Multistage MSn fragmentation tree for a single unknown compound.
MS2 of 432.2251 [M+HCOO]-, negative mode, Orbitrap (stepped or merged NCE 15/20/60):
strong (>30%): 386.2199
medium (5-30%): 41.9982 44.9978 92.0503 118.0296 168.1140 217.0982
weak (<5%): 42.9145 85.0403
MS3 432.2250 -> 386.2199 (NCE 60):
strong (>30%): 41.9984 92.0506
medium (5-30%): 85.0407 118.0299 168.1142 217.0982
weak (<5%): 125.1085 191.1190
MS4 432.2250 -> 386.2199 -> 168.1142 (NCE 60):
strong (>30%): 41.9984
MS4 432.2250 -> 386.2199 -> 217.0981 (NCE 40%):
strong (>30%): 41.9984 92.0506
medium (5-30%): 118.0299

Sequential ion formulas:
C21H30N5O5- -(CH2O2)-> C20H28N5O3- -(C12H14N2O2)-> C8H14N3O-
C21H30N5O5- -(CH2O2)-> C20H28N5O3- -(C8H15N3O)-> C12H13N2O2-
{"formula": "C20H29N5O3", "smiles": "CC(C)(C)NC(=O)c1cccc(NC(=O)N2CCC(N3CCNC3=O)CC2)c1"}
